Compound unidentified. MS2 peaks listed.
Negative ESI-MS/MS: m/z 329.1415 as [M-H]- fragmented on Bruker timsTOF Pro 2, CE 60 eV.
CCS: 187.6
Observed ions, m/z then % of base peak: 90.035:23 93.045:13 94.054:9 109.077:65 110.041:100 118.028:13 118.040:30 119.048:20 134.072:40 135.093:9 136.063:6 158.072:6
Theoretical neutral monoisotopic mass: 330.1492. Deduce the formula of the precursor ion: C17H18FN4O2-. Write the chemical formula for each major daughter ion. 134.072 C7H8N3-; 118.040 C6H4N3-; 118.028 C7H4NO-; 110.041 C6H5FN-; 109.077 C6H9N2-; 94.054 C5H6N2-; 93.045 C5H5N2-; 90.035 C6H4N-. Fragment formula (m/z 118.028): C7H4NO-. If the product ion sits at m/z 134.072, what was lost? C10H10FNO2. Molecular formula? C17H19FN4O2. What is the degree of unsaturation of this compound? 10. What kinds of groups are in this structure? amide, lactam, benzene ring, pyrazole, aryl fluoride. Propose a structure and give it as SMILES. CC(C)c1cc(C(=O)NC2CCN(c3ccccc3F)C2=O)n[nH]1.
